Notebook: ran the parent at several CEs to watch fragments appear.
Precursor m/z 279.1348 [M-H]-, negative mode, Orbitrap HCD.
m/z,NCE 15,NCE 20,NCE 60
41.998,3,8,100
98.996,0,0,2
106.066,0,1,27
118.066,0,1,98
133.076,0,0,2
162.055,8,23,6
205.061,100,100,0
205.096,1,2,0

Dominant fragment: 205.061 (C10H9N2O3-) at low energy, 41.998 (CNO-) at high energy.
Fragments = 205.061 C10H9N2O3-, 118.066 C8H8N-, 106.066 C7H8N-, 41.998 CNO-
Formula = C14H20N2O4
Smiles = C(C)(C)(C)OC(=O)NC(Cc1cccc(N)c1)C(=O)O
